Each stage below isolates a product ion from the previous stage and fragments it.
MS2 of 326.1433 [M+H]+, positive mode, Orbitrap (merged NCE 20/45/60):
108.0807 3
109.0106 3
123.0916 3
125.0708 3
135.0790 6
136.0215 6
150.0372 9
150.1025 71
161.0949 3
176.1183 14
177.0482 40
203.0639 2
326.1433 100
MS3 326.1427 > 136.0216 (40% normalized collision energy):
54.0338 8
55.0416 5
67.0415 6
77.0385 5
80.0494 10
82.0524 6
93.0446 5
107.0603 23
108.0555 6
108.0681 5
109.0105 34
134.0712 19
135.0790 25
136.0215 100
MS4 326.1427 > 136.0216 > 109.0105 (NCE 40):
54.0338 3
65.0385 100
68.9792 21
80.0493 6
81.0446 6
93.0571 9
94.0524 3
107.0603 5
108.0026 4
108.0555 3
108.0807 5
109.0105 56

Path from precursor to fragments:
C17H20N5S+ -(C10H14N4)-> C7H6NS+ -(CHN)-> C6H5S+
- Neutral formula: C17H19N5S
- Propose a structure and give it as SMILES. CCc1cnc(N2CCN(c3nc4ccccc4s3)CC2)nc1
